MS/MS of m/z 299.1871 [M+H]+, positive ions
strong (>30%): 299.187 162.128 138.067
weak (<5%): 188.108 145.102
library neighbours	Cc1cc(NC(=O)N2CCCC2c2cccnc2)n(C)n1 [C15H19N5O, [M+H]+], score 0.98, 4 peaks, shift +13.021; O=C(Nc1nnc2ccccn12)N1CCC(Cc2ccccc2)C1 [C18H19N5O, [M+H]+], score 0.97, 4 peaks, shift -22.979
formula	C17H22N4O
precursor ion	C17H23N4O+
fragments	162.128 C11H16N+, 138.067 C6H8N3O+
groups	urea; benzene ring; pyrazole
smiles	Cc1cc(NC(=O)N2CCCc3ccccc3CC2)n(C)n1
instrument	Bruker timsTOF Pro 2
collision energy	20 eV
ccs	169.8
